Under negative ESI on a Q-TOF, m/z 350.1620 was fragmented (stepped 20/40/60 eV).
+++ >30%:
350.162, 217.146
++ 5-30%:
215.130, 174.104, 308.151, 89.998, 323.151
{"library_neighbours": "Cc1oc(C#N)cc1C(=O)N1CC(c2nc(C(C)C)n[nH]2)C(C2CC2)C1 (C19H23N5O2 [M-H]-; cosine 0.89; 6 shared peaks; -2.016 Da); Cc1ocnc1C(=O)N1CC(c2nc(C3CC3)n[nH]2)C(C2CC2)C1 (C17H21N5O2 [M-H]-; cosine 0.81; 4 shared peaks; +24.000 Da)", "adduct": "[M-H]-", "neutral_mass": "351.1695", "candidate_formulas": "C19H21N5O2 (-0.7 ppm), C16H27F2NO3S (+3.7 ppm), C17H26N3O3P (-5.4 ppm), C15H27ClFN3O3 (-9.2 ppm); 36 CHNOPSFCl formulas within 10 ppm", "formula": "C19H21N5O2", "fragments": "217.146 C12H17N4-, 215.130 C12H15N4-, 174.104 C10H12N3-", "smiles": "N1(C(=O)c2cc(C#N)oc2C)CC(c2nc(C3CC3)n[nH]2)C(C2CC2)C1"}
